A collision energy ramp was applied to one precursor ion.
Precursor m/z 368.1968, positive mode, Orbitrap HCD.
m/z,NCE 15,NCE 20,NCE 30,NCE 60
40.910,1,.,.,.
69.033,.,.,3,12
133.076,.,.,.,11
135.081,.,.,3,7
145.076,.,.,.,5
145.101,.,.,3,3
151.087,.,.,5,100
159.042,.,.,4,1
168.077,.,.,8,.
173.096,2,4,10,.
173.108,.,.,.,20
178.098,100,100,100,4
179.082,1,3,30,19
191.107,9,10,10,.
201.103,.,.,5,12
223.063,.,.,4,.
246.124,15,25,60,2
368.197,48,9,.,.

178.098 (C9H12N3O+) dominates at low energy and 151.087 (C8H11N2O+) at high energy.
1. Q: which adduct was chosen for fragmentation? [M+H]+
2. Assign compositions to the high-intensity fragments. 246.124 C13H16N3O2+, 201.103 C12H13N2O+, 191.107 C12H15O2+, 178.098 C9H12N3O+, 173.108 C11H13N2+, 151.087 C8H11N2O+, 133.076 C8H9N2+, 69.033 C4H5O+
3. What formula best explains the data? C21H25N3O3
4. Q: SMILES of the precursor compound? Cc1ccc(OCCCC(=O)N2CCCc3ccc(C(N)=O)nc32)cc1C
